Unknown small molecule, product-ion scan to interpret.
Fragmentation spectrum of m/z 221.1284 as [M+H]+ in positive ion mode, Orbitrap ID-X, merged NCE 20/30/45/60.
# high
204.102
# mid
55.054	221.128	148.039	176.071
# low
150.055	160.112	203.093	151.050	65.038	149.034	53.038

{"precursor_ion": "C12H17N2O2+", "fragments": "204.102 C12H14NO2+; 176.071 C10H10NO2+; 150.055 C8H8NO2+; 148.039 C8H6NO2+; 55.054 C4H7+", "neutral_losses": "H3N (ammonia) to 204.102", "formula": "C12H16N2O2", "rdbe": "6", "groups": "carboxylic acid, primary amine, aniline nitrogen, benzene ring, piperidine", "smiles": "C1CN(c2ccc(C(=O)O)cc2)CCC1N"}
